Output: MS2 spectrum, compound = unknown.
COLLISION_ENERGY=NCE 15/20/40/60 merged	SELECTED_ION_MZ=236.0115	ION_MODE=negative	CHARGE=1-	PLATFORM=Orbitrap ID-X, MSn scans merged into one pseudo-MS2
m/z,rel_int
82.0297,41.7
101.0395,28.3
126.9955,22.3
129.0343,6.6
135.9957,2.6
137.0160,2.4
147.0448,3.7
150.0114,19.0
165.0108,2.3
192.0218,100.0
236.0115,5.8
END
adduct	[M-H]-
formula	C11H8ClNO3
smiles	Cc1onc(-c2ccccc2Cl)c1C(=O)O
